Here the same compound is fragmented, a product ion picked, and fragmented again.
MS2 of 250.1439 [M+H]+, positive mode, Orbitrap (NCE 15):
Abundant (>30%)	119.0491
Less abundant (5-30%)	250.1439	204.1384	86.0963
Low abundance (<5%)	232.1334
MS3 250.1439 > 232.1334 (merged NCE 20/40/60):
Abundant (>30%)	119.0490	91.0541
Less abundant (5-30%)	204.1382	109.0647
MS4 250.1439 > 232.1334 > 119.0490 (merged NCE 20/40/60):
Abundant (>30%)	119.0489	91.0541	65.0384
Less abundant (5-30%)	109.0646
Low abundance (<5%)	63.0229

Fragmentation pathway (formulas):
C14H20NO3+ -(H2O)-> C14H18NO2+ -(C6H11NO)-> C8H7O+
FORMULA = C14H19NO3
SMILES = C(C)(C)CC(NC(=O)c1cccc(C)c1)C(=O)O
